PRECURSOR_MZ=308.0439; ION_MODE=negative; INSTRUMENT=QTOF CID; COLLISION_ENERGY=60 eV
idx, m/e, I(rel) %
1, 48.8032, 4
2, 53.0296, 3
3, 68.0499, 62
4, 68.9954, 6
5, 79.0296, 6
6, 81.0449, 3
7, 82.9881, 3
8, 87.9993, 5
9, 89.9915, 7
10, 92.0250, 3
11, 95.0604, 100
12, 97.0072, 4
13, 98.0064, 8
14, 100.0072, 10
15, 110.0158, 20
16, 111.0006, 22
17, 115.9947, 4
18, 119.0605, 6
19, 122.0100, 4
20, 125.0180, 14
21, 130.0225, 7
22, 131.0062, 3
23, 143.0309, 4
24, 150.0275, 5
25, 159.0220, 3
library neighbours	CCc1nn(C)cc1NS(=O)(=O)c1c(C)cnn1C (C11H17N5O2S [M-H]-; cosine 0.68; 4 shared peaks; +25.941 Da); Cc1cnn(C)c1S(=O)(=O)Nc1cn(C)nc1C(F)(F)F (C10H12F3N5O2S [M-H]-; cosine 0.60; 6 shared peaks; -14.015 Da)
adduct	[M-H]-
formula	C9H10F3N5O2S
smiles	C(F)(F)(F)c1n[nH]cc1NS(=O)(=O)c1c(C)cnn1C
name	1,4-dimethyl-N-[3-(trifluoromethyl)-1H-pyrazol-4-yl]-1H-pyrazole-5-sulfonamide
